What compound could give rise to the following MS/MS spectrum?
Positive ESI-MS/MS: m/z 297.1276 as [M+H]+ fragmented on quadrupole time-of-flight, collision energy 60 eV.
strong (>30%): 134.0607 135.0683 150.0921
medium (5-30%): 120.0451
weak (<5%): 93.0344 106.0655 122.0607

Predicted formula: C14H20N2O3S
Q: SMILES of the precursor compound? COc1ccccc1N1CCN(S(=O)(=O)C2CC2)CC1
